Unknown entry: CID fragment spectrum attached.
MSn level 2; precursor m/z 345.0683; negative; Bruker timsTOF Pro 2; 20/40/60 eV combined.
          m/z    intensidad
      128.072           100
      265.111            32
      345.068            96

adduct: [M-H]-
formula: C14H19ClN2O4S
smiles: OC(=O)C1CCN(S(=O)(=O)NC(C)c2cccc(Cl)c2)CC1
